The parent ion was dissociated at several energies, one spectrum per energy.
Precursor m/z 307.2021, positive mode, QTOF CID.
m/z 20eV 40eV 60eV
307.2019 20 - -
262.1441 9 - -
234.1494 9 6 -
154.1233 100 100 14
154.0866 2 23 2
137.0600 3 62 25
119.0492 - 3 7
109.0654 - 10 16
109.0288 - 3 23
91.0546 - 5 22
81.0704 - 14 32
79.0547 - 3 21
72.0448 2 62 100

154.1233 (C9H16NO+) dominates at low energy and 72.0448 (C3H6NO+) at high energy.
{"adduct": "[M+H]+", "formula": "C17H26N2O3", "smiles": "O=C(NC1CCCC(C(=O)N(C)C)C1)c1occc1C(C)C"}
